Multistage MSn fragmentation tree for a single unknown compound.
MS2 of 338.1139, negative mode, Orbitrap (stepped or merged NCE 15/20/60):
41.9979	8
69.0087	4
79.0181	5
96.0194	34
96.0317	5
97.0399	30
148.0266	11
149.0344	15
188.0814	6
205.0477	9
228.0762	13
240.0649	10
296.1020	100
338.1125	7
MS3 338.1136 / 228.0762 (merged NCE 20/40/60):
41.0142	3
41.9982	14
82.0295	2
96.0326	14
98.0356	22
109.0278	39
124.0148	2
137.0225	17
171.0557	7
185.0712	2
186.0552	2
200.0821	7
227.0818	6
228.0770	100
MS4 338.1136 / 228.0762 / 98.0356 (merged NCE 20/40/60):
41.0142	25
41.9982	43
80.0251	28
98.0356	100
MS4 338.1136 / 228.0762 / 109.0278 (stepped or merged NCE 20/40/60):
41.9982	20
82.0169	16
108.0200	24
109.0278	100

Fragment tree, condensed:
C18H16N3O4-, minus C6H6O2 gives C12H10N3O2-
Adduct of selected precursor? [M-H]-
Assigned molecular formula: C18H17N3O4
What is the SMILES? Cc1cc(NC(=O)C(Cc2ccccc2)NC(=O)c2ccco2)no1
